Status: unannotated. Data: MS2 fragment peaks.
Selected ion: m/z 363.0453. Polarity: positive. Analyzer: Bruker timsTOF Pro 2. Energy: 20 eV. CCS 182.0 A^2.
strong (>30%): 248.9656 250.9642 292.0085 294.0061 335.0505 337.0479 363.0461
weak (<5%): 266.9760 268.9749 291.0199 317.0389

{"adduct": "[M+H]+", "formula": "C15H15BrN4O2", "groups": "amide; lactam; benzene ring; piperazine; imidazole; aryl bromide", "smiles": "CC1C(=O)NCCN1C(=O)c1cn(-c2ccc(Br)cc2)cn1"}
